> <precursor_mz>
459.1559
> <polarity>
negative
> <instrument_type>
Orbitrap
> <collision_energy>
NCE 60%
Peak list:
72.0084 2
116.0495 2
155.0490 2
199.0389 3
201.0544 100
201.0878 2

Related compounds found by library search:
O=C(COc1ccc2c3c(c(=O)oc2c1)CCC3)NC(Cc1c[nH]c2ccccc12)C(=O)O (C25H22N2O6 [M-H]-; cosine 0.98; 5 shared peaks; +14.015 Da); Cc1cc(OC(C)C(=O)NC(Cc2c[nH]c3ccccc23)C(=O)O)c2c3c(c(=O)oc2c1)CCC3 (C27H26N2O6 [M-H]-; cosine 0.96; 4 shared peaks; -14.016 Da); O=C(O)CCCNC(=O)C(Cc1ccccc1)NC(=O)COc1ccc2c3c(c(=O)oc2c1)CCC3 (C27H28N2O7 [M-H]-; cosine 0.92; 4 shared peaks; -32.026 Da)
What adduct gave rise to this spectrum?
[M-H]-
Monoisotopic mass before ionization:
460.1634
Candidate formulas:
C26H24N2O6 (-0.6 ppm), C23H28ClF3O4 (+0.8 ppm), C11H23ClF6N10O (-3.8 ppm); 136 CHNOPSFCl formulas within 5 ppm
Which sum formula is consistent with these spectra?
C26H24N2O6
Chemical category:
Carboxylic acids and derivatives
Canonical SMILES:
C1CCc2c1c(=O)oc1cc(OC(C)C(=O)NC(Cc3c[nH]c4ccccc34)C(=O)O)ccc21
Proper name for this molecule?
EiM07-17155
